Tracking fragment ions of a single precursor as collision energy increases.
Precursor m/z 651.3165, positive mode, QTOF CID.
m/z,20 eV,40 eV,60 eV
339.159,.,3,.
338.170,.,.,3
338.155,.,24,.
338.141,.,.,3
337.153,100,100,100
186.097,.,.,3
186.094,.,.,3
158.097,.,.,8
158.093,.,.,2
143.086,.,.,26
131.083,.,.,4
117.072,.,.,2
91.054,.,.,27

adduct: [2M+Na]+
formula: C18H22N2O3
smiles: CC(C)c1cc(C(=O)N2CCC(CO)(c3ccccc3)C2)no1
